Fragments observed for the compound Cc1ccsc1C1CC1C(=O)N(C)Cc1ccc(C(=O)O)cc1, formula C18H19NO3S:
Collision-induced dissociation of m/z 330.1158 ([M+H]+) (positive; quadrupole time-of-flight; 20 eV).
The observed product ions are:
135.0446 (22%) 137.0424 (7%) 165.0376 (36%) 166.0872 (2%) 195.0718 (14%) 231.0475 (3%) 232.0974 (8%) 312.1052 (3%) 330.1165 (100%)
